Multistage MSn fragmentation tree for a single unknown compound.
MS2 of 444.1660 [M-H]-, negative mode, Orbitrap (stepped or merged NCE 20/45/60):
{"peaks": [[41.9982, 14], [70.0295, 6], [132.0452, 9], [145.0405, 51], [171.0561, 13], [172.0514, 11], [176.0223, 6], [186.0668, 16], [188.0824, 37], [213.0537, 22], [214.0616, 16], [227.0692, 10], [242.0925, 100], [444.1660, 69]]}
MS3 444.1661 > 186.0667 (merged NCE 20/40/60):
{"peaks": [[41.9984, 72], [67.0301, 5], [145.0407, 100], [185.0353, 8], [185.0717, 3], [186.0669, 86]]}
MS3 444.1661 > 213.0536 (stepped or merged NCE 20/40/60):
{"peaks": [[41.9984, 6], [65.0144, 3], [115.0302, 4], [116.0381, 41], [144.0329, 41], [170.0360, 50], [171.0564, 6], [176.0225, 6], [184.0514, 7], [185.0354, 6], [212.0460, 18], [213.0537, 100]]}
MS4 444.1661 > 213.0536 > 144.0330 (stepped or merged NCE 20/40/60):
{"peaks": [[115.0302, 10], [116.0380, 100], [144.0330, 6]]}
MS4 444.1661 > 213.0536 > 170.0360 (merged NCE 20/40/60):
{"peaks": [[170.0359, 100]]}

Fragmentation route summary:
C24H22N5O4- -(C14H14N2O3)-> C10H8N3O-
C24H22N5O4- -(C13H15N2O2)-> C11H7N3O2- -(C3H3NO)-> C8H4N2O-
C24H22N5O4- -(C13H15N2O2)-> C11H7N3O2- -(C2H3O)-> C9H4N3O-
Neutral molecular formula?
C24H23N5O4
Class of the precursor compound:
Organoheterocyclic compounds > Diazanaphthalenes > Benzodiazines
Give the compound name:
Fumiquinazoline a
Candidate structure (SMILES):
c12ccccc1N1C(=O)C(C)NC1C2(O)CC1C(=O)NC(C)c2nc3ccccc3c(=O)n21
